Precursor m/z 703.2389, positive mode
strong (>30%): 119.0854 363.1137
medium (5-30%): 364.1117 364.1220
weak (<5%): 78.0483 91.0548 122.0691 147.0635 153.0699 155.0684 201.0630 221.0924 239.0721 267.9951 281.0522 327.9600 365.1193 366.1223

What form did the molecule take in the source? [2M+Na]+
Suggest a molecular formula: C19H20N2O2S
Can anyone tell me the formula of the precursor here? C38H40N4NaO4S2+
Which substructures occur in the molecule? methoxy; thioether; benzene ring
Identify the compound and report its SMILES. COc1ccc(Cc2nnc(SCc3cc(C)ccc3C)o2)cc1
Instrument: Bruker timsTOF Pro 2
Which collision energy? 60 eV
Collision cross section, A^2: 250.0
